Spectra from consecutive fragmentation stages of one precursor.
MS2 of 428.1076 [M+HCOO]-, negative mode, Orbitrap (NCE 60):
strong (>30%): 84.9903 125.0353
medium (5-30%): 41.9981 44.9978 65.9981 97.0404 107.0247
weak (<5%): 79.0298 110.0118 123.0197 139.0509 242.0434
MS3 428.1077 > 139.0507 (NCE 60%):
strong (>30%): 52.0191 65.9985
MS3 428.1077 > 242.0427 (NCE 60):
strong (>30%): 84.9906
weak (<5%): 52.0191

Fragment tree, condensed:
C18H17F3N3O6- -(C12H10F3NO4)-> C6H7N2O2-
{"formula": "C17H16F3N3O4", "smiles": "COC(=O)c1cnn(CC(=O)NC2(c3ccc(OC(F)(F)F)cc3)CC2)c1"}
